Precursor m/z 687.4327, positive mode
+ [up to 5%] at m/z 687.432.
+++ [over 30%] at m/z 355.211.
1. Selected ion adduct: [2M+Na]+
2. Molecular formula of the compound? C18H28N4O2
3. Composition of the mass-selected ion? C36H56N8NaO4+
4. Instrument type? Bruker timsTOF Pro 2
5. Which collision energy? 20/40/60 eV combined
6. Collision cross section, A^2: 266.6
